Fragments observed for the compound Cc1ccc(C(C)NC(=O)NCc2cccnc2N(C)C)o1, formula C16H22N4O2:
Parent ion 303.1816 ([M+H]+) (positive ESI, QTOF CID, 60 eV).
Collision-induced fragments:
strong (>30%): 135.093 [C8H11N2+] 109.066 [C7H9O+] 92.051 [C6H6N+]
medium (5-30%): 123.092 [C7H11N2+] 119.061 [C7H7N2+] 108.069 [C6H8N2+] 94.067 [C6H8N+] 91.055 [C7H7+] 81.071 [C6H9+] 79.056 [C6H7+]
weak (<5%): 121.077 [C7H9N2+] 77.040 [C6H5+]
